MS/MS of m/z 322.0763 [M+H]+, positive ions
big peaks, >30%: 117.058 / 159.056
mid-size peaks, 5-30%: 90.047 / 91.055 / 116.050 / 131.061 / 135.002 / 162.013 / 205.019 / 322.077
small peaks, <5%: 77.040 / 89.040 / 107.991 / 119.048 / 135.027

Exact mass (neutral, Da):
321.0684
What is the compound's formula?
C16H11N5OS
What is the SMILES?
c1cnc2ccc(Sc3nnc(-c4ccc(C)cc4)o3)nc2n1
Common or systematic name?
2-(4-methylphenyl)-5-{pyrido[2,3-b]pyrazin-6-ylsulfanyl}-1,3,4-oxadiazole
Instrument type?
Bruker timsTOF Pro 2
Energy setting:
20/40/60 eV combined
CCS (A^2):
170.8
